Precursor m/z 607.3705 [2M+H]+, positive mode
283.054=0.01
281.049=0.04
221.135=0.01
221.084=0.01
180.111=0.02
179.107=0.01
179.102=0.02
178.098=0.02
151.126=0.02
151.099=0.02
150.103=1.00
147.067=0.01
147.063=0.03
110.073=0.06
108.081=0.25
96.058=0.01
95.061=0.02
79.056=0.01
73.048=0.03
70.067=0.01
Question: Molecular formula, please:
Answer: C14H21N7O
Question: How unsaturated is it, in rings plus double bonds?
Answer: 8
Question: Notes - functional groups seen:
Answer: lactam, secondary amine, pyrazole
Question: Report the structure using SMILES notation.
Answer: CCNCc1cn(C2CCCN(c3cnn(C)c3)C2=O)nn1
Question: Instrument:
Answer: Bruker timsTOF Pro 2
Question: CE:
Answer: 60 eV
Question: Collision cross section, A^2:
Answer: 232.4
